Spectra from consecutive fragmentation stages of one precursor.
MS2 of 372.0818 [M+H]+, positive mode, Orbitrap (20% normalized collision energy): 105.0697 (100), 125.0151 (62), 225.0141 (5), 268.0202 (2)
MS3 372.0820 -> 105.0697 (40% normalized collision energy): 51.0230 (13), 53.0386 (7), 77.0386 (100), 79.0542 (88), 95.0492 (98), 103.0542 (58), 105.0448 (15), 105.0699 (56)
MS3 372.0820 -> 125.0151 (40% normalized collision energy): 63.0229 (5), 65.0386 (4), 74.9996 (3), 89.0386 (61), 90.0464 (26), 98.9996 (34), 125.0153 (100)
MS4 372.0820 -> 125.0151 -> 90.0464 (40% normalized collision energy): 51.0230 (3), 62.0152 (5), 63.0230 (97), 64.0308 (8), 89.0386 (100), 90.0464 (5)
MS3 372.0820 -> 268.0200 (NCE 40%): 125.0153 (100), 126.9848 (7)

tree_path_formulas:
C20H19ClNO2S+ -(C12H10ClNO2S)-> C8H9+
C20H19ClNO2S+ -(C13H13NO2S)-> C7H6Cl+ -(Cl)-> C7H6+
C20H19ClNO2S+ -(C8H8)-> C12H11ClNO2S+
1. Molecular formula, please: C20H18ClNO2S
2. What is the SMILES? CC(NC(=O)c1sccc1OCc1ccc(Cl)cc1)c1ccccc1
